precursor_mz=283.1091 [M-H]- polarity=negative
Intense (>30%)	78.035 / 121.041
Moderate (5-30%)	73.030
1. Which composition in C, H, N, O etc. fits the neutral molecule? C16H16N2O3
2. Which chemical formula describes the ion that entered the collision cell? C16H15N2O3-
3. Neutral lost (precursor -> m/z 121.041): C10H10O2
4. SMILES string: c1ccccc1C(NC(=O)c1ccncc1)C(C)C(=O)O
5. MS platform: Bruker timsTOF Pro 2
6. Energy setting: 40 eV
7. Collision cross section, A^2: 169.8
